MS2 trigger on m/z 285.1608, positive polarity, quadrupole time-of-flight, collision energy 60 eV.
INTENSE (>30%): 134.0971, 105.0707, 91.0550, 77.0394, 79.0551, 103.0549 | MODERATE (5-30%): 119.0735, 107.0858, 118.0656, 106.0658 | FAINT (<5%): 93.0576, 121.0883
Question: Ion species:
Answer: [M+H]+
Question: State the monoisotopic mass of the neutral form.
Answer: 284.1525
Question: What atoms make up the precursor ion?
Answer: C17H21N2O2+
Question: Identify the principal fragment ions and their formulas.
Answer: 134.0971 C9H12N+; 105.0707 C8H9+; 91.0550 C7H7+; 79.0551 C6H7+; 77.0394 C6H5+
Question: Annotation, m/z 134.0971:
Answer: C9H12N+
Question: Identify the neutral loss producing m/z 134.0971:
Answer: C8H9NO2
Question: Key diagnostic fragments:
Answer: 77.0394 = phenyl
Question: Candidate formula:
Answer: C17H20N2O2
Question: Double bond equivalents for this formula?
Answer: 9
Question: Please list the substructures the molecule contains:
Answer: amide, methoxy, aniline nitrogen, benzene ring
Question: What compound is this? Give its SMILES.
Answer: COc1ccc(NC(=O)CNc2cc(C)cc(C)c2)cc1
